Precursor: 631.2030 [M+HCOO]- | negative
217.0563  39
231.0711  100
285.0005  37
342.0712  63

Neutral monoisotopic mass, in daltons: 586.2057. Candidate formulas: C34H35ClN2O3S (-1.5 ppm), C18H29F3N10O9 (-3.9 ppm), C19H41F2N4O8PS2 (-4.0 ppm), C21H37Cl2FN8O4S (+4.8 ppm); 355 CHNOPSFCl formulas within 5 ppm. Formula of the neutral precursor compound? C34H35ClN2O3S. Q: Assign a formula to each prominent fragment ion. 342.0712 C19H17ClNOS-. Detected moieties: carboxylic acid; thioether; benzene ring; pyridine; indole; aryl chloride. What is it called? Quiflapon. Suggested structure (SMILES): CC(C)(C)Sc1c(CC(C)(C)C(=O)O)n(Cc2ccc(Cl)cc2)c2ccc(OCc3ccc4ccccc4n3)cc12. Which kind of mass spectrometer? Orbitrap ID-X. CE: NCE 60.
